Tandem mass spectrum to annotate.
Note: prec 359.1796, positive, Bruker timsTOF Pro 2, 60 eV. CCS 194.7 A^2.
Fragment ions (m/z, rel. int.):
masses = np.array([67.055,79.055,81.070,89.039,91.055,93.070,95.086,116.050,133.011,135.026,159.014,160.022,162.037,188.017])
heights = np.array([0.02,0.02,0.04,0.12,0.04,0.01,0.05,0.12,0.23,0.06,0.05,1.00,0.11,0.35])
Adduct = [M+H]+
Neutral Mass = 358.1715
Precursor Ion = C20H27N2O2S+
Fragments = 188.017 C10H6NOS+, 162.037 C9H8NS+, 160.022 C9H6NS+, 116.050 C8H6N+, 89.039 C7H5+
Formula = C20H26N2O2S
Rdbe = 9
Groups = amide; benzene ring; thiazole
Smiles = CCC(CC)C1CC(NC(=O)c2ccc(-c3cscn3)cc2)CCO1
